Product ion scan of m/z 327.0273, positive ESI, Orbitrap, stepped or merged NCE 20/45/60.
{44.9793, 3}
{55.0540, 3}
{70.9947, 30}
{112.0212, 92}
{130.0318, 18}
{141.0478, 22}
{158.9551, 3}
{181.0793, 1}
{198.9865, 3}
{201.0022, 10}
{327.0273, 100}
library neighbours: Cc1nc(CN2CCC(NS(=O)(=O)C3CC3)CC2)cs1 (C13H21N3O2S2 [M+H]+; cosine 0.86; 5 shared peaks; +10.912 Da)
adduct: [M+H]+
formula: C12H15BrN4S
fragments: 201.0022 C7H10BrN2+, 198.9865 C7H8BrN2+, 158.9551 C4H4BrN2+, 141.0478 C6H9N2S+, 112.0212 C5H6NS+, 55.0540 C4H7+
groups: tertiary amine, pyrazole, thiazole, aryl bromide
smiles: c1(C)nc(CN2CC(Cn3cc(Br)cn3)C2)cs1
